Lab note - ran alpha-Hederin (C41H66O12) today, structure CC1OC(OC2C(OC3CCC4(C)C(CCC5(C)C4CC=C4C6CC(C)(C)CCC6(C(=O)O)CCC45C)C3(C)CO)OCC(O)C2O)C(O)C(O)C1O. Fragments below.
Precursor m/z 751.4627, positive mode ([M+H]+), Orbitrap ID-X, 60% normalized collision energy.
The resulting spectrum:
71.049 462 C4H7O+
85.028 999 C4H5O2+
95.085 407 C7H11+
109.101 318 C8H13+
119.085 475 C9H11+
121.101 333 C9H13+
133.101 388 C10H13+
147.117 318 C11H15+
159.116 288 C12H15+
161.132 316 C12H17+
189.163 445 C14H21+
201.164 304 C15H21+
